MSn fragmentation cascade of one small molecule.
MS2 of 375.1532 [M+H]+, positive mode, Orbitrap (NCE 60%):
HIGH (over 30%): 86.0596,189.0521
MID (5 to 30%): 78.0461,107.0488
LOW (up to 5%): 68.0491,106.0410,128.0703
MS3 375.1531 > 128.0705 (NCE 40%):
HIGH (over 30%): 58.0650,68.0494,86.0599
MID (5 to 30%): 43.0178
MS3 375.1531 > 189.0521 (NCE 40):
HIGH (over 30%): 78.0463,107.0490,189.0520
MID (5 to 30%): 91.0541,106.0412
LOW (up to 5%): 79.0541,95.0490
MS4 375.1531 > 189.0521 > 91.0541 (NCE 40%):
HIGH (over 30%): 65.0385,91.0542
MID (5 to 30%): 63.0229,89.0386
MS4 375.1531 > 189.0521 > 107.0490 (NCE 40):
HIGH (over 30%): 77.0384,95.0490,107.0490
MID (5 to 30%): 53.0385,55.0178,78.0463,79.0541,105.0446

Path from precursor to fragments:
C17H22F3N2O4+ -(C11H12F3NO2)-> C6H10NO2+
C17H22F3N2O4+ -(C8H14N2O3)-> C9H8F3O+ -(C2HF3O)-> C7H7+
C17H22F3N2O4+ -(C8H14N2O3)-> C9H8F3O+ -(C2HF3)-> C7H7O+
Which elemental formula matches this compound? C17H21F3N2O4
Structure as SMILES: CC(=O)N1CC(O)CC1C(=O)N(C)Cc1ccc(OCC(F)(F)F)cc1
